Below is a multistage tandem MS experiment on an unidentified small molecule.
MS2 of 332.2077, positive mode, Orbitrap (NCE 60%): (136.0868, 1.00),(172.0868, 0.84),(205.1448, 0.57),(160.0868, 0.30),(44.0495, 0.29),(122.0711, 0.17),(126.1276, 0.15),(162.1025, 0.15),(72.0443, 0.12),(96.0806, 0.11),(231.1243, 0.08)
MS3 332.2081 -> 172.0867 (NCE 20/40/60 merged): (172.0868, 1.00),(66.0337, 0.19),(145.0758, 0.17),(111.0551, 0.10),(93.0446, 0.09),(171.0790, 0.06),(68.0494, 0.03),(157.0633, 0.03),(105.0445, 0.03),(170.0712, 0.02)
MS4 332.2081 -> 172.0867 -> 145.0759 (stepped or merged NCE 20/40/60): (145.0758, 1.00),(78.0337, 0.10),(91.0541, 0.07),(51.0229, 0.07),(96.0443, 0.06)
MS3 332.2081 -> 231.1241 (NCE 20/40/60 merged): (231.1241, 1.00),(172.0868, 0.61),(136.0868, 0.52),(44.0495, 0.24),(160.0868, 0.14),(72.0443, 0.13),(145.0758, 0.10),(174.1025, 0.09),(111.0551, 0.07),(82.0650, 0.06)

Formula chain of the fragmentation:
C17H26N5O2+ -(C7H16N2O2)-> C10H10N3+ -(CHN)-> C9H9N2+
C17H26N5O2+ -(C5H11NO)-> C12H15N4O+
- Which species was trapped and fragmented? [M+H]+
- Which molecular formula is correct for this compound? C17H25N5O2
- Enter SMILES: C(=O)(NC1CCOCC1)N1CC2CN(c3nccc(C)n3)CC2C1
